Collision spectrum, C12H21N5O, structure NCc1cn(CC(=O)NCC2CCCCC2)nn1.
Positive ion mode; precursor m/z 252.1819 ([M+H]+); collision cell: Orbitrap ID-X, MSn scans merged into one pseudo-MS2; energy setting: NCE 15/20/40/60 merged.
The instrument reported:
44.049 (17, C2H6N+), 55.054 (46, C4H7+), 58.029 (3, C2H4NO+), 60.044 (3, C2H6NO+), 67.054 (5, C5H7+), 68.049 (22, C4H6N+), 69.070 (4, C5H9+), 72.044 (5, C3H6NO+), 95.085 (8, C7H11+), 97.101 (14, C7H13+), 112.112 (5, C7H14N+), 126.128 (15, C8H16N+), 154.123 (100, C9H16NO+), 179.154 (3), 207.149 (23), 252.182 (13, C12H22N5O+)
